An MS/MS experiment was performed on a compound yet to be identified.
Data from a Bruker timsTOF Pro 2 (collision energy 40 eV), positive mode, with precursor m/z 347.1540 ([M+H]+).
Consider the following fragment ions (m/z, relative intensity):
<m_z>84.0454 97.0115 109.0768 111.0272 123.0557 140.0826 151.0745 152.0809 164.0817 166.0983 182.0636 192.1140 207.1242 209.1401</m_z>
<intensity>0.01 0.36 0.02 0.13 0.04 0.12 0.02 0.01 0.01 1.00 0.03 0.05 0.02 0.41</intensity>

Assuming [M+H]+, subtracting the adduct gives 347.1540 - 1.0073 = 346.1467 Da for the neutral.
Mass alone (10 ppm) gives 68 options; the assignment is C17H22N4O2S, error +1.1 ppm, RDBE 9.
Assigned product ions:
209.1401 C10H17N4O+, loss of C7H6OS
166.0983 C8H12N3O+, loss of C9H11NOS
140.0826 C6H10N3O+, loss of C11H13NOS
111.0272 C6H7S+, loss of C11H16N4O2
97.0115 C5H5S+, loss of C12H18N4O2
On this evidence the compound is 1-[4-(4-methoxy-6-methylpyrimidin-2-yl)piperazin-1-yl]-3-(thiophen-3-yl)propan-1-one (C17H22N4O2S), SMILES COc1cc(C)nc(N2CCN(C(=O)CCc3ccsc3)CC2)n1.
